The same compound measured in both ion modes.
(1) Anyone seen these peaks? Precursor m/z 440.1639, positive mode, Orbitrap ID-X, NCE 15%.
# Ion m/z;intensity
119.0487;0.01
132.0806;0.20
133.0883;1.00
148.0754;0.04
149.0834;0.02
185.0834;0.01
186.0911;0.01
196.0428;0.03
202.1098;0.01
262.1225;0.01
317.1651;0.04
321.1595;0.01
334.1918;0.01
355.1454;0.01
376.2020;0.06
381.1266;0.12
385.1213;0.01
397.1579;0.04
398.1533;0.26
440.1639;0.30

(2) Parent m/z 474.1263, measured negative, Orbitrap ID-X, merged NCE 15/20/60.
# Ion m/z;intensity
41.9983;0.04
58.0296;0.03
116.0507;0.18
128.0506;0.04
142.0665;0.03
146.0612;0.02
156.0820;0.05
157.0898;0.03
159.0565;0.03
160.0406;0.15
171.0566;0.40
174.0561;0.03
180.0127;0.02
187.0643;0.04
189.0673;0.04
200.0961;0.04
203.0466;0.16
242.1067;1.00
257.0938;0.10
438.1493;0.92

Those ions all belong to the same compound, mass 439.1566 from 440.1639 as [M+H]+; 439.1569 from 474.1263 as [M+Cl]-.
- Empirical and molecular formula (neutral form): C23H25N3O4S
- Which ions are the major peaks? from the [M+H]+ precursor, 398.1533 C21H24N3O3S+, 381.1266 C21H21N2O3S+, 133.0883 C9H11N+, 132.0806 C9H10N+
- SMILES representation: CCc1noc(NC(C)=O)c1-c1ccc(C)c(S(=O)(=O)N2CCCc3ccccc32)c1
- Which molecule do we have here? N-{3-ETHYL-4-[4-METHYL-3-(1,2,3,4-TETRAHYDROQUINOLINE-1-SULFONYL)PHENYL]-1,2-OXAZOL-5-YL}ACETAMIDE
